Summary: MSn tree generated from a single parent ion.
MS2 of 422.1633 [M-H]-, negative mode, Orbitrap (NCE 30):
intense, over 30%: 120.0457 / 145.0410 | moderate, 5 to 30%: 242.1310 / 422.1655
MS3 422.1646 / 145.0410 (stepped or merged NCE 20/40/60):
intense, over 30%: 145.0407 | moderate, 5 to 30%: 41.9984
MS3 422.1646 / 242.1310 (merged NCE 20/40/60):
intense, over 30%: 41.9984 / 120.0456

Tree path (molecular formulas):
C22H21FN5O3-, minus C14H16FN3O2 gives C8H5N2O-
formula: C22H22FN5O3
smiles: c1ccccc1-c1nc(C2CCCCCN2C(=O)Nc2ccc(F)c(C(N)=O)c2)no1
